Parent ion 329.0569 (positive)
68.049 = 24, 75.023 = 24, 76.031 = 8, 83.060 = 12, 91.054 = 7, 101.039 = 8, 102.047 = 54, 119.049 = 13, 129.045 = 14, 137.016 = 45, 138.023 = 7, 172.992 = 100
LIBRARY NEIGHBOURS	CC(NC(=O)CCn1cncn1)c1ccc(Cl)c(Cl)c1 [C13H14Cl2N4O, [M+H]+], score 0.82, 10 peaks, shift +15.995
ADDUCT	[M+H]+
FORMULA	C13H14Cl2N4O2
DIAGNOSTIC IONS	91.054 = benzyl/tropylium
SMILES	CC(NC(=O)Cn1cc(CO)nn1)c1ccc(Cl)cc1Cl
INSTRUMENT	Orbitrap ID-X, MSn scans merged into one pseudo-MS2
COLLISION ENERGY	merged NCE 20/30/40/60
